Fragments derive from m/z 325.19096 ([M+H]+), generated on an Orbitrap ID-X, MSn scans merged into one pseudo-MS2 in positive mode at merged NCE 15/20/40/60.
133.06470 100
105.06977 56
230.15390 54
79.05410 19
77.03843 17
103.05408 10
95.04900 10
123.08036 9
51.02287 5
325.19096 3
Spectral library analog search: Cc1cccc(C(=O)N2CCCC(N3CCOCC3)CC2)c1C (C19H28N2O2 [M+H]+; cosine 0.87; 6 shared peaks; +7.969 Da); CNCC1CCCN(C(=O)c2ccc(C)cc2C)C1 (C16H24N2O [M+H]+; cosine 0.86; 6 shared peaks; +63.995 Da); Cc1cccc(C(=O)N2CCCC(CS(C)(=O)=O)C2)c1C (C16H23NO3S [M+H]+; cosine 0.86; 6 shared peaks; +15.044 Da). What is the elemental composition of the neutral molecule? C20H24N2O2. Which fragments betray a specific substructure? 77.03843 = phenyl. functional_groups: amide, benzene ring, pyridine, piperidine. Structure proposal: c1(C)ccc(C)cc1C(=O)N1CCCC(COc2ccncc2)C1.
